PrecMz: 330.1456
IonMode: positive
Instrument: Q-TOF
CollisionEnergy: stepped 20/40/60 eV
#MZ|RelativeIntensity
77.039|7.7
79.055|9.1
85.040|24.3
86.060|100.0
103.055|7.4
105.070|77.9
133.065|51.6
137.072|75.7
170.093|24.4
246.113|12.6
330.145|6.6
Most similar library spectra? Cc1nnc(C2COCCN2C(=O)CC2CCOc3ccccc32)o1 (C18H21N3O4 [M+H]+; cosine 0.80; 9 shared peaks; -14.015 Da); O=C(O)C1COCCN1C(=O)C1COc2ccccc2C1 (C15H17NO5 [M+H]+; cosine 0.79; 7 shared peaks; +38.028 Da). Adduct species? [M+H]+. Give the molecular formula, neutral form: C17H19N3O4. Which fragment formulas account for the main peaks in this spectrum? 170.093 C7H12N3O2+; 137.072 C7H9N2O+; 133.065 C9H9O+; 105.070 C8H9+; 86.060 C4H8NO+. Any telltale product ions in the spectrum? 77.039 = phenyl. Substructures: amide, benzene ring, morpholine. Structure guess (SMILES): Cc1nnc(C2COCCN2C(=O)C2Oc3ccccc3C2C)o1.
